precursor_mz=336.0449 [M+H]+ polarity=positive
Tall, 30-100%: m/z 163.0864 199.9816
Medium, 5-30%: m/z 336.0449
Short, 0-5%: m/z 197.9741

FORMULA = C13H14BrN5O
GROUPS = pyrimidine, aryl bromide
SMILES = O=c1cc(C2CC2)ncn1CCNc1ncc(Br)cn1
INSTRUMENT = Orbitrap ID-X
COLLISION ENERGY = NCE 30
